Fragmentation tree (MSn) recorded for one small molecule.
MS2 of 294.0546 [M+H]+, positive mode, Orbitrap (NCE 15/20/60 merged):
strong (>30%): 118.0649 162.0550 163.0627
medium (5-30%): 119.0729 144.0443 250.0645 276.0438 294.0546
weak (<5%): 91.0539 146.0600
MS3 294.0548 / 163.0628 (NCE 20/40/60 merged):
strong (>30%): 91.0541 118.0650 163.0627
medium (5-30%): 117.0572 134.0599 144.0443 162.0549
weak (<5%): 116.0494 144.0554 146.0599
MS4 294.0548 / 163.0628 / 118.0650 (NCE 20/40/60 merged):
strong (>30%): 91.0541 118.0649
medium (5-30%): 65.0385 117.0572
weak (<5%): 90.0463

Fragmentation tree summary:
C12H12N3O4S+, minus C3H3N2O2S gives C9H9NO2+, minus CHO2 gives C8H8N+
Candidate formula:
C12H11N3O4S
Inferred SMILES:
O=C(O)c1ccc2c(c1)CCN2S(=O)(=O)c1cnc[nH]1
